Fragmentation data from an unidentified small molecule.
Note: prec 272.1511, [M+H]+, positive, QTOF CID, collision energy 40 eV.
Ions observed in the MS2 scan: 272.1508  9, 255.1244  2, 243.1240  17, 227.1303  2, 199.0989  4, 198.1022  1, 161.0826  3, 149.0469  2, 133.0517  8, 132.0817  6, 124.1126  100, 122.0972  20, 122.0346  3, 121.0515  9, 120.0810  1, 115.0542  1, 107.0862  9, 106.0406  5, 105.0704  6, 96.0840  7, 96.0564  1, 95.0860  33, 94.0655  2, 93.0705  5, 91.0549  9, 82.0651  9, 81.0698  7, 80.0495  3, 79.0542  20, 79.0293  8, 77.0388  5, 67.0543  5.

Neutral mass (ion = [M+H]+): 272.1511 - 1.0073 = 271.1438 Da.
14 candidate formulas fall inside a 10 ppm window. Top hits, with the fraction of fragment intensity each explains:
C14H17N5O +1.9 ppm, 98%
C11H18FN5O2 -2.3 ppm, 86%
C14H25NS2 +3.6 ppm, 81%
C12H22N3O2P -4.2 ppm, 87%
C13H21NO5 +6.8 ppm, 84%
Since C14H17N5O explains more fragment intensity than any rival, it was chosen (+1.9 ppm, RDBE 9).
Interpreting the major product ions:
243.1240 C13H15N4O+, loss of CH3N
124.1126 C8H14N+, loss of C6H4N4O
122.0972 C8H12N+, loss of C6H6N4O
121.0515 C5H5N4+, loss of C9H13NO
107.0862 C8H11+, loss of C6H7N5O
95.0860 C7H11+, loss of C7H7N5O
91.0549 C7H7+, loss of C7H11N5O
82.0651 C5H8N+, loss of C9H10N4O
79.0542 C6H7+, loss of C8H11N5O
ID: c1cc(-c2noc(C34CCCCC3NCC4)n2)ncn1  FORMULA: C14H17N5O
